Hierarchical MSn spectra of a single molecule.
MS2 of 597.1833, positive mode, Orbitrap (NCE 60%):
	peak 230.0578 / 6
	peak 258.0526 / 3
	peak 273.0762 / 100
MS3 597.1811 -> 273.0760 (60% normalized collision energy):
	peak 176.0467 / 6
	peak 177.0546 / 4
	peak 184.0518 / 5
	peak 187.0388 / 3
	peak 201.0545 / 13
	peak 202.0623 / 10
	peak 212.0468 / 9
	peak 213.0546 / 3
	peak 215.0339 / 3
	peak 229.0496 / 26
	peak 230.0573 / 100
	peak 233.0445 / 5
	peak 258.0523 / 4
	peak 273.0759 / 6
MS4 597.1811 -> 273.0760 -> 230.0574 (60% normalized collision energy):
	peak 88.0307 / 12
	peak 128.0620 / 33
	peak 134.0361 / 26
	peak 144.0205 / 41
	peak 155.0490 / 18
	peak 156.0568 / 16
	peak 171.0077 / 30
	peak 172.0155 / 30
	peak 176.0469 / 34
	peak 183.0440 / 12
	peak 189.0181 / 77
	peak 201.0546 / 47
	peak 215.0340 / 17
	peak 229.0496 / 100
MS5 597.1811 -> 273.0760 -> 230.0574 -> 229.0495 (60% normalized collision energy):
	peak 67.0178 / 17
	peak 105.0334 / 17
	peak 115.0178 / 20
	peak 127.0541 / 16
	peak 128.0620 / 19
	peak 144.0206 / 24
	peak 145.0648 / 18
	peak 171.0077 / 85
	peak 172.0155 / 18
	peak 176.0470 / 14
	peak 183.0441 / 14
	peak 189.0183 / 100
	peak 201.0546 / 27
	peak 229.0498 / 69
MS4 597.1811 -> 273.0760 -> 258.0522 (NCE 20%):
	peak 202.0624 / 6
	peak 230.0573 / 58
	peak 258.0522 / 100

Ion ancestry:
C27H33O15+ -(C12H20O10)-> C15H13O5+ -(C2H3O)-> C13H10O4+ -(H)-> C13H9O4+
C27H33O15+ -(C12H20O10)-> C15H13O5+ -(CH3)-> C14H10O5+
{"adduct": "[M+H]+", "formula": "C27H32O15", "class": "Organoheterocyclic compounds / Naphthopyrans", "smiles": "COc1cc(OC2OC(COC3OC(CO)C(O)C(O)C3O)C(O)C(O)C2O)c2c(c1)cc(O)c1c(=O)cc(C)oc12", "name": "Isorubrofusarin-6-O-|A-gentiobioside", "main_genus": "Senna"}
